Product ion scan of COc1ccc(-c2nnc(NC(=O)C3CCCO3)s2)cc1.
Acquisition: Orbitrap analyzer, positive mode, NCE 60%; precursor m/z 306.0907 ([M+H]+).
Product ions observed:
m/z (Th): 41.0386; 43.0291; 43.0543; 47.9903; 71.0490; 75.0010; 133.0522; 134.0600; 139.0213; 149.0709; 151.0085; 165.0357; 166.0322; 193.0307; 208.0541; 234.0336
height: 14; 17; 16; 9; 100; 86; 99; 84; 5; 23; 6; 7; 60; 11; 90; 6
